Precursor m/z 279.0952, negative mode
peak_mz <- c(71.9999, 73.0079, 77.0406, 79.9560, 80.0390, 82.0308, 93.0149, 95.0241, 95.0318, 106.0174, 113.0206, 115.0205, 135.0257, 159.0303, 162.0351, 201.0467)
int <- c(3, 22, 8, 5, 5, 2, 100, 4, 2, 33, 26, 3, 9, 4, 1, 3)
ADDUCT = [M-H]-
NEUTRAL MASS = 280.1023
FORMULA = C14H14F2N2O2
GROUPS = amide; benzene ring; aryl fluoride
SMILES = Cc1noc(C)c1C(=O)NC(C)c1ccc(F)cc1F
INSTRUMENT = Bruker timsTOF Pro 2
COLLISION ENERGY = 60 eV
CCS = 172.2
